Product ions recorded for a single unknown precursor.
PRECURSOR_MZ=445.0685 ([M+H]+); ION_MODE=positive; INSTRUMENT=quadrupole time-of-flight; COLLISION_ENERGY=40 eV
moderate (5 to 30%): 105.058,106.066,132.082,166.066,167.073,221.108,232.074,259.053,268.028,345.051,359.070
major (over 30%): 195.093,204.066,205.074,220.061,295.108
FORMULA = C18H15F3N2O6S
SMILES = C1(C(=O)O)CC(=O)N(c2ccc(S(=O)(=O)Nc3cccc(OC(F)(F)F)c3)cc2)C1
